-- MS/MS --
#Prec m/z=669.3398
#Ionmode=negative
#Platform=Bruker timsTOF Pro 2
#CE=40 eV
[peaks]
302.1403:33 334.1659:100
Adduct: [2M-H]-
Formula: C18H25NO5
Smiles: N1(C(=O)c2cc(OC)c(C)c(OC)c2)CCCC(CCC(=O)O)C1
